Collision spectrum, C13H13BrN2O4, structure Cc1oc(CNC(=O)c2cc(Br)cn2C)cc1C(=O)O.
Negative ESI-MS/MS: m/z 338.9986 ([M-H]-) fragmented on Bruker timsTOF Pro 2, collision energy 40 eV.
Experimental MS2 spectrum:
'78.9191': 100
'81.0343': 2
'93.0343': 4
'94.0302': 6
'108.0456': 45
'110.0612': 9
'136.0397': 11
'143.9448': 44
'157.9616': 33
'182.9554': 4
'183.9471': 3
'199.9711': 11
'200.9658': 2
'213.9888': 3
'238.9826': 87
'240.0050': 2
'295.0053': 3
CCS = 184.3
